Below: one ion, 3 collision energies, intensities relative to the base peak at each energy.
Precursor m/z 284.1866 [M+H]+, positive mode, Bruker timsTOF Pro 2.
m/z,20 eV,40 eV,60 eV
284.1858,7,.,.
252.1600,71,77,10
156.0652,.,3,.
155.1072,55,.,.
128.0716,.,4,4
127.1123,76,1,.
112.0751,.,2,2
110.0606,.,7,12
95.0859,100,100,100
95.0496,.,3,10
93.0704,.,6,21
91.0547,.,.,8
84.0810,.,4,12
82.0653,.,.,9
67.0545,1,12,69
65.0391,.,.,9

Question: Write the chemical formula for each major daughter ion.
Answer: 252.1600 C14H22NO3+, 155.1072 C9H15O2+, 127.1123 C8H15O+, 110.0606 C6H8NO+, 95.0859 C7H11+, 95.0496 C6H7O+, 93.0704 C7H9+, 84.0810 C5H10N+
Question: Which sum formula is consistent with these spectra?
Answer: C15H25NO4
Question: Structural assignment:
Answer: COCCC1(C(=O)N2CCC(C(=O)O)CC2)CCCC1
